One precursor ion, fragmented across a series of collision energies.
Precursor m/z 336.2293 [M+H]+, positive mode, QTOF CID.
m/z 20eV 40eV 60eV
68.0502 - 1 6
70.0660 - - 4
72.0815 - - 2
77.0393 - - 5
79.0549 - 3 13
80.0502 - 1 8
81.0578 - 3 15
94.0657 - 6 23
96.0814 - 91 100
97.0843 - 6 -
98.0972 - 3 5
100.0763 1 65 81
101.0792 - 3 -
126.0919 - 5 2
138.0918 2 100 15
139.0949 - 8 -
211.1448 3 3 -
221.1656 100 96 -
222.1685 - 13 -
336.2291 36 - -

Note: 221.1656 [C13H21N2O+] is the top peak at low CE, replaced by 96.0814 [C6H10N+] once the energy is high.
Question: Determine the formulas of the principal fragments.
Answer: 221.1656 C13H21N2O+, 138.0918 C8H12NO+, 100.0763 C5H10NO+, 96.0814 C6H10N+, 94.0657 C6H8N+, 81.0578 C5H7N+, 79.0549 C6H7+
Question: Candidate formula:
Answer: C18H29N3O3
Question: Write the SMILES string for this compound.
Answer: CC(C)(C)c1cnc(CN2CCCCC2C(=O)N2CCOCC2)o1
